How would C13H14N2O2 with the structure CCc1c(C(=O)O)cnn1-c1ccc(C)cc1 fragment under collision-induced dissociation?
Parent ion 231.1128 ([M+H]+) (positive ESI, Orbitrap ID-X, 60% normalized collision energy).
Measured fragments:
> 30 % | 91.054	117.057	130.065	171.092
5–30 % | 65.038	103.054	105.070	109.064	118.065	131.073	132.081	144.081	146.096	157.076	159.092	172.100
